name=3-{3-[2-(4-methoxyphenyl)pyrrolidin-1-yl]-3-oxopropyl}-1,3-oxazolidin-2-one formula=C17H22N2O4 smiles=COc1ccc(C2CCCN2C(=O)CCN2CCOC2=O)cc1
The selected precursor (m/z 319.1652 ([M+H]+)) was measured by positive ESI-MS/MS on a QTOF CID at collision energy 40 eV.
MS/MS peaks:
100.0400  999
142.0506  219
161.0968  163
146.0736  54
91.0550  48
88.0397  36
121.0654  34
119.0495  25
107.0504  24
129.0702  21
70.0649  20
